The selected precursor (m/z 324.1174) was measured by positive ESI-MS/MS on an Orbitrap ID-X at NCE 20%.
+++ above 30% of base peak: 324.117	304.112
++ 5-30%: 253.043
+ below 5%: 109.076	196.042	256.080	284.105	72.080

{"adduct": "[M+H]+", "formula": "C13H12F3N7", "fragments": "304.112 C13H12F2N7+, 109.076 C6H9N2+", "groups": "imidazole; trifluoromethyl", "smiles": "FC(F)(F)c1nnc2ccc(N3CC(Cn4ccnc4)C3)nn12"}
